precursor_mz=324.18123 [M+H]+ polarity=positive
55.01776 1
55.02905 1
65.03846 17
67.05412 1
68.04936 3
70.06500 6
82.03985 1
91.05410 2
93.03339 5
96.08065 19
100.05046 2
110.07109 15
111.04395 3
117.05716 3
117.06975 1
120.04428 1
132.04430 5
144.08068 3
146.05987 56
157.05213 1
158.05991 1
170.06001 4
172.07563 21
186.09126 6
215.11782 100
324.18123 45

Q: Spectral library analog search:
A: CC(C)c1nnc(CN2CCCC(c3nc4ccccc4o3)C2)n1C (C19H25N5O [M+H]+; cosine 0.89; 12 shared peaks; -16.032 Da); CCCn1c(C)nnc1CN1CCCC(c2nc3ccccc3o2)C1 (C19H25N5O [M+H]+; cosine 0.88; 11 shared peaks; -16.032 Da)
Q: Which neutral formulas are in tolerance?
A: C10H22F5N5O (-1.5 ppm), C18H21N5O (-2.0 ppm), C10H23ClFN9 (-2.9 ppm); 11 CHNOPSFCl formulas within 5 ppm
Q: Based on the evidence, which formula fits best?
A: C18H21N5O
Q: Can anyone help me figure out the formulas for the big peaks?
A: 215.11782 C13H15N2O+, 172.07563 C11H10NO+, 146.05987 C9H8NO+, 96.08065 C6H10N+, 65.03846 C5H5+
Q: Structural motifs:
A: tertiary amine; benzene ring; piperidine
Q: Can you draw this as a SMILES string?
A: c1ccc2oc(C3CCCN(Cc4nnc5n4CCC5)C3)nc2c1
Q: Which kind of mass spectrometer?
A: Orbitrap ID-X, MSn scans merged into one pseudo-MS2
Q: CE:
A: NCE 20/30/40/60 merged
